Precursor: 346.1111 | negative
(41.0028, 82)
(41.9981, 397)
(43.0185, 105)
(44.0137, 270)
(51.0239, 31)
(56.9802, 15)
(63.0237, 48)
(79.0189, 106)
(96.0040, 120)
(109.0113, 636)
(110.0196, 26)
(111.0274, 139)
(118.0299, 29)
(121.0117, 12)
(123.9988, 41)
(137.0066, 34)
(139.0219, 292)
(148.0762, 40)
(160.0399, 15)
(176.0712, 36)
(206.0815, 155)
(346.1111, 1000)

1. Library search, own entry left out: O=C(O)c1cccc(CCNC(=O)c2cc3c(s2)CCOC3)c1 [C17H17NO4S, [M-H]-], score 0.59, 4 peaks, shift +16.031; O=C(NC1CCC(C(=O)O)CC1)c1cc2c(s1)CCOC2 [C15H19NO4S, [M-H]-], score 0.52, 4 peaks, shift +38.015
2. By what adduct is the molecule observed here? [M-H]-
3. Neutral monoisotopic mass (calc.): 347.1191
4. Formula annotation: C18H21NO4S
5. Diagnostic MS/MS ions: 41.9981 = cyanate
6. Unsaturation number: 9
7. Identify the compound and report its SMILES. COc1ccc(C(CCO)NC(=O)c2cc3c(s2)CCOC3)cc1
8. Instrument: Orbitrap ID-X, MSn scans merged into one pseudo-MS2
9. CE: NCE 20/30/40/60 merged
